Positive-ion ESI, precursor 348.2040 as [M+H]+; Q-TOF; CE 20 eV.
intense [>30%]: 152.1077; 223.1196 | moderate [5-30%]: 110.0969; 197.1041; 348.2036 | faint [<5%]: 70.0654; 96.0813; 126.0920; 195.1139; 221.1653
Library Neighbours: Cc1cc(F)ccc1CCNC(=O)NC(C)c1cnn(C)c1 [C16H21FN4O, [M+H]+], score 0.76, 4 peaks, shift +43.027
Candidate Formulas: C17H25N5O3 (+2.8 ppm), C12H26ClN9O (+5.3 ppm), C16H29NO7 (+6.7 ppm); 24 CHNOPSFCl formulas within 10 ppm
Formula: C17H25N5O3
Fragments: 223.1196 C10H15N4O2+; 221.1653 C13H21N2O+; 197.1041 C8H13N4O2+; 152.1077 C9H14NO+; 110.0969 C7H12N+; 96.0813 C6H10N+
Smiles: COC(=O)c1cn(C2CCN(C(C)c3ncc(C(C)(C)C)o3)C2)nn1
